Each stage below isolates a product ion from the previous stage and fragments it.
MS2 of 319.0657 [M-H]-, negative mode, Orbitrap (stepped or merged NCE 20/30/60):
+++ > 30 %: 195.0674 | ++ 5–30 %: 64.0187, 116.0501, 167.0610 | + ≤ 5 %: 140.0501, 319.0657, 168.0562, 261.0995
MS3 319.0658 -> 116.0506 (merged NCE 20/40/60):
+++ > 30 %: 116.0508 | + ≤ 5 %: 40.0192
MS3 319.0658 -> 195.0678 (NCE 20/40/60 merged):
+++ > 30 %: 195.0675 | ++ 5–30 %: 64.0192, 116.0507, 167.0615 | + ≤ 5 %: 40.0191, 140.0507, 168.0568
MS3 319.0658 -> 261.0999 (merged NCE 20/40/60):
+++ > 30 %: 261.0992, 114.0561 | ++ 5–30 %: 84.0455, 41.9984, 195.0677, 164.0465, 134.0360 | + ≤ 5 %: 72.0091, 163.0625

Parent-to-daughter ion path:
C17H11N4OS- -(C6H4OS)-> C11H7N4-
formula	C17H12N4OS
smiles	Oc1ccc(Sc2ccc3nnc(-c4ccccc4)n3n2)cc1
